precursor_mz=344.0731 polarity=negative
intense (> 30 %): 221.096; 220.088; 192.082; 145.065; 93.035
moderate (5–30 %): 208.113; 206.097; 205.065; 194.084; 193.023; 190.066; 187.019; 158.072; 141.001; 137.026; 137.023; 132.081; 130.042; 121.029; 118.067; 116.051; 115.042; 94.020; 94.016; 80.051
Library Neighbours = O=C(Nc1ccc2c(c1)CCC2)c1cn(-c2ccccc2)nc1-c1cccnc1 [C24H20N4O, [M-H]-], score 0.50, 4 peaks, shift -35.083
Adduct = [M-H]-
Formula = C16H15N3O4S
Fragments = 141.001 C6H5O2S-; 121.029 C7H5O2-; 116.051 C8H6N-; 93.035 C6H5O-
Smiles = C(=O)(O)c1ccc(S(=O)(=O)Nc2ccc3c(C)n(C)nc3c2)cc1
Instrument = Bruker timsTOF Pro 2
Collision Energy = 60 eV
Ccs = 241.1
